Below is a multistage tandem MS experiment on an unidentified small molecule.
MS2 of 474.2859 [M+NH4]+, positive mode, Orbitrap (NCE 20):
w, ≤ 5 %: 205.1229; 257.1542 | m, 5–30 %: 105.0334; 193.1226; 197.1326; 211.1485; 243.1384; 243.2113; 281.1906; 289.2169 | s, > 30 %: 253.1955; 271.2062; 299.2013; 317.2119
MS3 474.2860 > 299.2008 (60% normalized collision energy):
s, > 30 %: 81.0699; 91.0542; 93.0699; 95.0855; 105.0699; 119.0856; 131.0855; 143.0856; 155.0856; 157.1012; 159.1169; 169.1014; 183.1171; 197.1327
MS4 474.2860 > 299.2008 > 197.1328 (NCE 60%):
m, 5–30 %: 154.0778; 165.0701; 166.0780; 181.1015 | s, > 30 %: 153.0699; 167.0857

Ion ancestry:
C27H40NO6+ -(C7H13NO4)-> C20H27O2+ -(C5H10O2)-> C15H17+
Formula	C27H36O6
Class	Diterpenoids
Smiles	C=C1C(O)C(OC(=O)c2ccccc2)C2C(C)(C(=O)O)CCCC2(C)C1CCC(C)=CCO
Reported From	Scoparia dulcis
